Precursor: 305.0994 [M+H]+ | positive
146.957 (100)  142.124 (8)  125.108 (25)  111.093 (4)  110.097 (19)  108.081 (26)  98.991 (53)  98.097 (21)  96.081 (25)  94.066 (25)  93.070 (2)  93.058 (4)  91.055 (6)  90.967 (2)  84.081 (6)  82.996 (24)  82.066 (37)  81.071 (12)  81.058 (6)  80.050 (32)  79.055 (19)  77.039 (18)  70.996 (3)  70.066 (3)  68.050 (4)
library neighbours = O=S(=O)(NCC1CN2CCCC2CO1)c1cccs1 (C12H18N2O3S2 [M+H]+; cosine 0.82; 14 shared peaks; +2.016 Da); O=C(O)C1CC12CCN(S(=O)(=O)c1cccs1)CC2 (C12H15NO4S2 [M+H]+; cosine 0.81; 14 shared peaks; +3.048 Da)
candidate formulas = C12H20N2O3S2 (+1.9 ppm), C9H13FN6O5 (-3.4 ppm), C14H21ClO3S (+7.0 ppm); 57 CHNOPSFCl formulas within 10 ppm
formula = C12H20N2O3S2
fragments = 146.957 C4H3O2S2+; 82.066 C5H8N+; 80.050 C5H6N+
smiles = COCC1(CNS(=O)(=O)c2cccs2)CCNCC1
instrument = Bruker timsTOF Pro 2
collision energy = 60 eV
ccs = 167.7
